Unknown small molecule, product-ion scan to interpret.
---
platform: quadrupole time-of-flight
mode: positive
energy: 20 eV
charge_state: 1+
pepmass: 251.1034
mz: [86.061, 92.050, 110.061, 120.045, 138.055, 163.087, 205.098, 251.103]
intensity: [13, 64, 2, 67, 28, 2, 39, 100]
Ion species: [M+H]+. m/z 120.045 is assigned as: C7H6NO+. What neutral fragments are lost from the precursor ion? CH2O2 (formic acid (or H2O + CO)) to 205.098. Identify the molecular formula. C12H14N2O4. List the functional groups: carboxylic acid, amide, pyridine, morpholine. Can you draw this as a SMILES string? Cc1cccnc1C(=O)N1CCOC(C(=O)O)C1. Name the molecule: 4-(3-methylpyridine-2-carbonyl)morpholine-2-carboxylic acid.
